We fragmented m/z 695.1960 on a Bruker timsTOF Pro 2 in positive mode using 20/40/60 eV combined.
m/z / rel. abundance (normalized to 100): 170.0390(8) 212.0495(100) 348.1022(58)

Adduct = [2M+H]+
Formula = C16H17N3O4S
Fragments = 170.0390 C6H8N3OS+
Smiles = COc1ccc2c(c1)OCCN(C(=O)c1csc(NC(C)=O)n1)C2
